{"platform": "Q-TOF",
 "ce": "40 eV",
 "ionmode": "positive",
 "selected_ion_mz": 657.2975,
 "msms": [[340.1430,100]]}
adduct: [2M+Na]+
neutral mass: 317.1540
formula: C17H20FN3O2
fragments: 340.1430 C17H20FN3NaO2+
